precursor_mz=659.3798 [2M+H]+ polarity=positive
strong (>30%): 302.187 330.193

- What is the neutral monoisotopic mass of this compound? 329.1852
- Formula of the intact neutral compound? C17H23N5O2
- List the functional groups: amide, methoxy, benzene ring, piperidine
- Annotation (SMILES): CCC1(C)CCCN(C(=O)c2ccc(OC)c(-n3cnnn3)c2)C1
- Instrument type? Bruker timsTOF Pro 2
- Which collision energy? 20 eV
- Collision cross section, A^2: 253.2
